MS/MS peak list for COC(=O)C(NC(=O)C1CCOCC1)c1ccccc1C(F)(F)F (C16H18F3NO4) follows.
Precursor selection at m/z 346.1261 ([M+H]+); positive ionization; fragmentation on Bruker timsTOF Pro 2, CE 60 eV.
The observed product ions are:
65.039:2%
67.055:11%
85.066:10%
91.055:2%
104.026:5%
107.030:4%
119.050:2%
127.036:26%
134.040:100%
141.051:5%
154.047:100%
155.031:57%
159.042:16%
174.053:7%
189.053:30%
217.049:2%
CCS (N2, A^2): 172.3
